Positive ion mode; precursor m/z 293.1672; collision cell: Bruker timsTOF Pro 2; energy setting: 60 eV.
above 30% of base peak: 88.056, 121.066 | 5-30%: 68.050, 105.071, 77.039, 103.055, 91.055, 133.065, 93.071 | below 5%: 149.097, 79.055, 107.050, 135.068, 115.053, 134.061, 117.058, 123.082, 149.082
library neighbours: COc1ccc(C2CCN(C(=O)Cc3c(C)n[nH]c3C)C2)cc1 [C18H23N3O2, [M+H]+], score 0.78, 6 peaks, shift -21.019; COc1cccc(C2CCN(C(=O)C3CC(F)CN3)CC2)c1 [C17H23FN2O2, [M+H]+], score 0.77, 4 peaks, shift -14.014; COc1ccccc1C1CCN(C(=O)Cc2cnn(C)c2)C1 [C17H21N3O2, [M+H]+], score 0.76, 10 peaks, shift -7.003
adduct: [M+H]+
formula: C16H21FN2O2
rdbe: 7
groups: amide, secondary amine, benzene ring, pyrrolidine
smiles: CCOc1ccc2c(c1)CN(C(=O)C1CC(F)CN1)CC2
